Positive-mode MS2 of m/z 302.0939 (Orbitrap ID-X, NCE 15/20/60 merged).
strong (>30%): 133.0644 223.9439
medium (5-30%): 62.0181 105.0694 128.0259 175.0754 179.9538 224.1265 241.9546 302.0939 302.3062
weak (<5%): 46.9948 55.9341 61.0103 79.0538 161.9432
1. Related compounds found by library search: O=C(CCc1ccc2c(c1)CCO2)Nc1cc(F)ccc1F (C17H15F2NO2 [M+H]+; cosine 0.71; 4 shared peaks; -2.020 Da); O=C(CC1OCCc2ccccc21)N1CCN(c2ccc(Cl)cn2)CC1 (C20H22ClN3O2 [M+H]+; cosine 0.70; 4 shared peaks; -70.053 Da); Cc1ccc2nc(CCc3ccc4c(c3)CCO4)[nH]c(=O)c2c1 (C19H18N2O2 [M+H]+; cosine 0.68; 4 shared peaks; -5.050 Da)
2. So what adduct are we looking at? [M+H]+
3. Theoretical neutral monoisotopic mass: 301.0870
4. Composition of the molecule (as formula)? C17H16ClNO2
5. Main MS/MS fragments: 175.0754 C11H11O2+; 133.0644 C9H9O+; 128.0259 C6H7ClN+; 105.0694 C8H9+; 79.0538 C6H7+
6. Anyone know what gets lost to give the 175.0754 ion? C6H6ClN
7. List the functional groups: amide; benzene ring; aryl chloride
8. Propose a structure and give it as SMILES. O=C(CCc1ccc2c(c1)CCO2)Nc1ccccc1Cl
9. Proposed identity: N-(2-chlorophenyl)-3-(2,3-dihydro-1-benzofuran-5-yl)propanamide
